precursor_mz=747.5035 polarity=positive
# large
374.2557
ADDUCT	[2M+H]+
FORMULA	C20H31N5O2
INSTRUMENT	Bruker timsTOF Pro 2
COLLISION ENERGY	40 eV
CCS	277.3
